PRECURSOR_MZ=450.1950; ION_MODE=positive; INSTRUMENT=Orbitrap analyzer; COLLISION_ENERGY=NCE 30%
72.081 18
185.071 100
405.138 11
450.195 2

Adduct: [M+H]+
Candidate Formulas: C24H27N5O2S (-1.8 ppm), C18H29ClF5N3O2 (+2.0 ppm), C25H28N3O3P (+2.0 ppm), C18H33Cl2N7S (-4.0 ppm), C14H31N3O13 (+4.5 ppm); 84 CHNOPSFCl formulas within 5 ppm
Formula: C24H27N5O2S
Neutral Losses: C2H7N (dimethylamine or ethylamine) to 405.138
Smiles: COc1ccc(C)c2sc(N(CCN(C)C)C(=O)c3cnn(-c4ccccc4)c3C)nc12
